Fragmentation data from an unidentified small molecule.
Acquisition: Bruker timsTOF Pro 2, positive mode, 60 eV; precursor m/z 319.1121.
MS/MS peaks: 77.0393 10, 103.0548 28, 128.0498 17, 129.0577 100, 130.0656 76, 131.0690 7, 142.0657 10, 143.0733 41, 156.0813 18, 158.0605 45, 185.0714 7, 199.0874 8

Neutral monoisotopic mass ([M+H]+): 319.1121 - 1.0073 = 318.1048 Da
Elemental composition C16H18N2O3S (+3.2 ppm, RDBE 9), picked from 65 formulas within 10 ppm.
Given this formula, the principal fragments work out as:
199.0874 C12H11N2O+, loss of C4H8O2S
185.0714 C11H9N2O+, loss of C5H10O2S
158.0605 C10H8NO+, loss of C6H11NO2S
130.0656 C9H8N+, loss of C7H11NO3S
129.0577 C9H7N+, loss of C7H12NO3S
128.0498 C9H6N+, loss of C7H13NO3S
77.0393 C6H5+, loss of C10H14N2O3S; phenyl
Note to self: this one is CC1CCS(=O)(=O)CCN1C(=O)c1cccc2cnccc12, C16H18N2O3S.
